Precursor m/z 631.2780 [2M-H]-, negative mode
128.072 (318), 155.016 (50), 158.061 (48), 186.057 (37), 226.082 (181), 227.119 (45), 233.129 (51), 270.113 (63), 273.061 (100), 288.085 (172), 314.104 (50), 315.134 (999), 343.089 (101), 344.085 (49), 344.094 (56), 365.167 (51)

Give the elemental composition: C17H20N2O4
Peak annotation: 315.134 C17H19N2O4-, 270.113 C16H16NO3-, 233.129 C13H17N2O2-, 158.061 C10H8NO-, 128.072 C6H10NO2-
Annotated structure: COc1ccc2[nH]cc(CC(=O)N3CCCCC3C(=O)O)c2c1
Compound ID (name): (2R)-1-[2-(5-methoxy-1H-indol-3-yl)acetyl]piperidine-2-carboxylic acid
MS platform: Bruker timsTOF Pro 2
Collision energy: 20/40/60 eV combined
Collision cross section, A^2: 244.1
